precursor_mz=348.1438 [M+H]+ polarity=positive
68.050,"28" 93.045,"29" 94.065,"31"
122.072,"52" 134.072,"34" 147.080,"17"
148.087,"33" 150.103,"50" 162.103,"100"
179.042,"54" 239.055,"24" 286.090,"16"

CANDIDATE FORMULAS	C17H16F3N5 (+2.1 ppm), C10H26ClN5O4S (-8.3 ppm), C12H27FNO5PS (+9.7 ppm); 65 CHNOPSFCl formulas within 10 ppm
FORMULA	C17H16F3N5
PRECURSOR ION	C17H17F3N5+
FRAGMENTS	179.042 C9H5F2N2+, 162.103 C9H12N3+, 150.103 C8H12N3+, 134.072 C7H8N3+, 122.072 C6H8N3+
GROUPS	aniline nitrogen, nitrile, benzene ring, trifluoromethyl
SMILES	N#Cc1ccc(C(F)(F)F)c(NCc2nnc(C3CC3)n2C2CC2)c1
INSTRUMENT	Bruker timsTOF Pro 2
COLLISION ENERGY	40 eV
CCS	179.2
